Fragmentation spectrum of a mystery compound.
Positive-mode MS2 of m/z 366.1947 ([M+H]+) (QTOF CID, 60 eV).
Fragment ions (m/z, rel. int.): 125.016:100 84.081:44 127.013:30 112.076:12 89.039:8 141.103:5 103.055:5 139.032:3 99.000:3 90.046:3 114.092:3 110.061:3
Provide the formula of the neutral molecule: C19H28ClN3O2. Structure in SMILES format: CNC(=O)C1CCCN(C(=O)NC(CC(C)C)c2ccc(Cl)cc2)C1. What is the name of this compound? N1-[1-(4-chlorophenyl)-3-methylbutyl]-N3-methylpiperidine-1,3-dicarboxamide.
